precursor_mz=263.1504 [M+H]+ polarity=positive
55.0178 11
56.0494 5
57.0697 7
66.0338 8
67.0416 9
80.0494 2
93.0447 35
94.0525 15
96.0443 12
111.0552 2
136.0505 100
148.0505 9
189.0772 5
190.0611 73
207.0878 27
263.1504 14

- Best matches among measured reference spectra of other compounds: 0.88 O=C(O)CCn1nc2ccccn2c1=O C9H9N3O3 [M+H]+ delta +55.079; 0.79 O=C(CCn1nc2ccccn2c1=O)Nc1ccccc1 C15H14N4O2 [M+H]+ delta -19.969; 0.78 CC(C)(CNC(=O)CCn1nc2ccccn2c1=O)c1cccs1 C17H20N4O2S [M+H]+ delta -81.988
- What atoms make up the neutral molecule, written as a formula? C13H18N4O2
- Functional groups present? amide, pyridine
- SMILES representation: C(CC(=O)NC(C)(C)C)n1nc2ccccn2c1=O
- Which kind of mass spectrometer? Orbitrap ID-X, MSn scans merged into one pseudo-MS2
- Energy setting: stepped or merged NCE 20/30/40/60
